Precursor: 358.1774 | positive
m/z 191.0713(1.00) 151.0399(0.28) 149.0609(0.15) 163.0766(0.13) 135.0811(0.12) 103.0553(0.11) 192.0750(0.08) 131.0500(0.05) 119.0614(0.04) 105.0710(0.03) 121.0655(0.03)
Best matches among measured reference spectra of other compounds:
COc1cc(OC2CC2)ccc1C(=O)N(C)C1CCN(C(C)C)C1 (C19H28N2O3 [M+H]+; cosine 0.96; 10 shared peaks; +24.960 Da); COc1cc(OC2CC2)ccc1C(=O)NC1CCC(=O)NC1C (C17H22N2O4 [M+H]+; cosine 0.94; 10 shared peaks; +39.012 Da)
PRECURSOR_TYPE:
[M+H]+
Which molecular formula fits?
C19H23N3O4
Determine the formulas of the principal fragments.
191.0713 C11H11O3+, 163.0766 C10H11O2+, 151.0399 C8H7O3+, 149.0609 C9H9O2+, 135.0811 C9H11O+, 131.0500 C9H7O+, 119.0614 C7H7N2+, 103.0553 C8H7+
Q: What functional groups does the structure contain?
amide; methoxy; benzene ring; pyrrolidine; imidazole
Report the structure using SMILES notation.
c1(C2CC(OC)CN2C(=O)c2ccc(OC3CC3)cc2OC)ncc[nH]1
Instrument:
Bruker timsTOF Pro 2
Collision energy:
40 eV
Collision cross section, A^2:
188.5
